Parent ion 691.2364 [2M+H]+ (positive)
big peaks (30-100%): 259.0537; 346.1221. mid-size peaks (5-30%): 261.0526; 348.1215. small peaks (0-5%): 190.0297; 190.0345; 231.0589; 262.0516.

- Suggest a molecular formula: C17H19N3O3S
- Peak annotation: 346.1221 C17H20N3O3S+, 259.0537 C13H11N2O2S+
- In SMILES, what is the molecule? Cc1ncc(C(=O)Nc2ccc(C)c(C(=O)N3CCOCC3)c2)s1
- Name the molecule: 2-methyl-N-[4-methyl-3-(morpholine-4-carbonyl)phenyl]-1,3-thiazole-5-carboxamide
- MS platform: Bruker timsTOF Pro 2
- CE: stepped 20/40/60 eV
- CCS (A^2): 252.8
